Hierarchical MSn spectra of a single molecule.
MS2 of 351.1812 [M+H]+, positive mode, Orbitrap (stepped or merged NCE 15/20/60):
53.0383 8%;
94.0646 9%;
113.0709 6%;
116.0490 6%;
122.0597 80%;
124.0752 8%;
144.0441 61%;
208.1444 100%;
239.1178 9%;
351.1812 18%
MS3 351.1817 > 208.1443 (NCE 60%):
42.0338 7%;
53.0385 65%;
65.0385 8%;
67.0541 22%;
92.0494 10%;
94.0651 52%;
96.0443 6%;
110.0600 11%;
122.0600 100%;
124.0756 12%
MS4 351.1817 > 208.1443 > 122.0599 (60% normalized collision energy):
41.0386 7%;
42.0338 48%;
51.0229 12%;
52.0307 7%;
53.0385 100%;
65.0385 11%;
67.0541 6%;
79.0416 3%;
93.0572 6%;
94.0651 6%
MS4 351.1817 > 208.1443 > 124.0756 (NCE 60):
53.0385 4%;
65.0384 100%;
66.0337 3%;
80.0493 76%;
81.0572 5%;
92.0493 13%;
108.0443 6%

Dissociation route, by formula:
C20H23N4O2+ -(C9H5NO)-> C11H18N3O+ -(C4H10N2)-> C7H8NO+
C20H23N4O2+ -(C9H5NO)-> C11H18N3O+ -(C4H8N2)-> C7H10NO+
Which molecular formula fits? C20H22N4O2
Name: 3-{4-[(6-METHOXYPYRIDIN-3-YL)METHYL]PIPERAZINE-1-CARBONYL}-1H-INDOLE
Proposed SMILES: COc1ccc(CN2CCN(C(=O)c3c[nH]c4ccccc34)CC2)cn1
